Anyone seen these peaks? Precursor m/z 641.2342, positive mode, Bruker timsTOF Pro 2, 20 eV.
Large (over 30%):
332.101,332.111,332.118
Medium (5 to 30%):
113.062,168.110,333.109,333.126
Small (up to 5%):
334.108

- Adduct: [2M+Na]+
- Which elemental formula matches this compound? C16H15N5O2
- Ion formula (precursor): C32H30N10NaO4+
- Enter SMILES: CC1CC1C(=O)Nc1ccc(-n2ncc3c(=O)[nH]cnc32)cc1
- What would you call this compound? (1R,2R)-2-methyl-N-(4-{4-oxo-1H,4H,5H-pyrazolo[3,4-d]pyrimidin-1-yl}phenyl)cyclopropane-1-carboxamide
